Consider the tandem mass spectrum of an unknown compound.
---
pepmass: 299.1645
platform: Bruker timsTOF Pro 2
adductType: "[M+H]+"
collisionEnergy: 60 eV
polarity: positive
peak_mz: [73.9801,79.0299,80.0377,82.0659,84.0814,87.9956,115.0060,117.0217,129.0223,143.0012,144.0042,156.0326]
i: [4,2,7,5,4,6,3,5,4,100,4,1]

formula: C14H23ClN4O
groups: amide; tertiary amine; pyrrolidine; pyrazole; aryl chloride
smiles: CC(C)CN1CCC(CNC(=O)c2c(Cl)cnn2C)C1
